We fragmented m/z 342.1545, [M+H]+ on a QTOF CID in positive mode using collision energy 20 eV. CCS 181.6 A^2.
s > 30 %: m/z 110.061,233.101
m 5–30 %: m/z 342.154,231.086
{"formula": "C15H18F3N5O", "smiles": "Cc1noc(C)c1CN1CCN(c2nccc(C(F)(F)F)n2)CC1"}
